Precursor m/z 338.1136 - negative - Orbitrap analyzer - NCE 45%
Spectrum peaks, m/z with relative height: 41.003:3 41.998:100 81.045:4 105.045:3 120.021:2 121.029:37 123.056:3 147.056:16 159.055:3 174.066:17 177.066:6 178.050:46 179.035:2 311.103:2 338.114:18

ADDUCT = [M-H]-
FORMULA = C18H17N3O4
SMILES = COC(=O)c1ccc(C(=O)NCc2ccc(-c3ccnn3C)o2)cc1
